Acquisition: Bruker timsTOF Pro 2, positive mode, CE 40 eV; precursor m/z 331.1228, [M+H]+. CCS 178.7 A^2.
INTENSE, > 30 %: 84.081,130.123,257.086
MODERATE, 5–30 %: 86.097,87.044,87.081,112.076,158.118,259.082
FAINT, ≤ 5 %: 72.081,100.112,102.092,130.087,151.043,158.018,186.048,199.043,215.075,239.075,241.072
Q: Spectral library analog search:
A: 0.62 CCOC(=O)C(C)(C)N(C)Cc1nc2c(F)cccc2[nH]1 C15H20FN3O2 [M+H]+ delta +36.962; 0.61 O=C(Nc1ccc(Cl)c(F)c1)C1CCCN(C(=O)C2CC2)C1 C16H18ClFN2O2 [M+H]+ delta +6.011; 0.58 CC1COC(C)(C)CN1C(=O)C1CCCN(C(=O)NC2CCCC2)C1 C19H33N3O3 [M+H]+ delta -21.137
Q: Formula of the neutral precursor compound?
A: C15H20ClFN2O3
Q: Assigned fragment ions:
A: 257.086 C12H15ClFN2O+, 130.123 C7H16NO+, 84.081 C5H10N+
Q: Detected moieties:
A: ester; amide; tertiary amine; benzene ring; aryl fluoride; aryl chloride
Q: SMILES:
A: CCOC(=O)C(C)(C)N(C)CC(=O)Nc1ccc(F)cc1Cl
